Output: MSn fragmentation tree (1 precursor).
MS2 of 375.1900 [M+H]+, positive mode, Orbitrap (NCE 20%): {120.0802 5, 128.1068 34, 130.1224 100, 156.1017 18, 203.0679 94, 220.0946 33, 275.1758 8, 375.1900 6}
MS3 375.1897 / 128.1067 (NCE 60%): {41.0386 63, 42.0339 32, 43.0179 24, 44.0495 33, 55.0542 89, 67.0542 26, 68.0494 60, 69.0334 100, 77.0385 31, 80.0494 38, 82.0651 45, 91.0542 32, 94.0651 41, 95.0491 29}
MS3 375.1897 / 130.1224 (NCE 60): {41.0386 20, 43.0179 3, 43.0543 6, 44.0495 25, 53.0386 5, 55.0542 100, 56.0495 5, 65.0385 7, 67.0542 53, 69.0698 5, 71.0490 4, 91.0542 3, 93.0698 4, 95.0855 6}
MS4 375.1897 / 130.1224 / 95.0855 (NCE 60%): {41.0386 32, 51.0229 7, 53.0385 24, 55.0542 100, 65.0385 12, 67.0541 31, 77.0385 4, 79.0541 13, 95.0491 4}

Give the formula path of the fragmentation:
C18H26F3N2O3+, minus C11H12F3NO2 gives C7H14NO+
C18H26F3N2O3+, minus C11H10F3NO2 gives C7H16NO+, minus H5NO gives C7H11+
Question: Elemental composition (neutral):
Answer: C18H25F3N2O3
Question: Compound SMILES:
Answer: CC(CC1CCOC1)NC(=O)NCc1ccc(COCC(F)(F)F)cc1
